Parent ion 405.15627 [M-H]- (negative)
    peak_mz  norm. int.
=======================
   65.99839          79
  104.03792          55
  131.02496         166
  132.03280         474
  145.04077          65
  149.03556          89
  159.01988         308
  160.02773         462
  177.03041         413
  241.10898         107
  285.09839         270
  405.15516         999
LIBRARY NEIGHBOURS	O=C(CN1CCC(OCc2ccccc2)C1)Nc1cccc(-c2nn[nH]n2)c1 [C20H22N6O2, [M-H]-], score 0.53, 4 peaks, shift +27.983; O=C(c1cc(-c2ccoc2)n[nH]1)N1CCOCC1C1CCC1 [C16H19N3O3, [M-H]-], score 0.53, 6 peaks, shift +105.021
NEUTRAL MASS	406.1641
CANDIDATE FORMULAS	C15H32Cl2N2O6 (-0.5 ppm), C22H22N4O4 (-1.4 ppm), C17H31ClN4OS2 (+1.9 ppm), C15H19FN10O3 (+2.4 ppm), C15H33ClFN2O3PS (+3.3 ppm); 71 CHNOPSFCl formulas within 5 ppm
FORMULA	C22H22N4O4
SMILES	COc1ccnc2[nH]cc(C(=O)C(=O)N3CCN(C(=O)c4ccccc4)CC3C)c12
INSTRUMENT	Orbitrap ID-X, MSn scans merged into one pseudo-MS2
COLLISION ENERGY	merged NCE 20/40/45/60
